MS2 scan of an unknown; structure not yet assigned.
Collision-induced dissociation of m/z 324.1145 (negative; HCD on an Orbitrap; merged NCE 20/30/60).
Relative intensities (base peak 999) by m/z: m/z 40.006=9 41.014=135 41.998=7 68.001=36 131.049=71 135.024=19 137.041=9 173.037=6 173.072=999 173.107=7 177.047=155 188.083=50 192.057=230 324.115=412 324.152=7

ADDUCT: [M-H]-
FORMULA: C18H16FN3O2
SMILES: Cc1ccc(CC(=O)Nc2nnc(Cc3ccc(F)cc3)o2)cc1
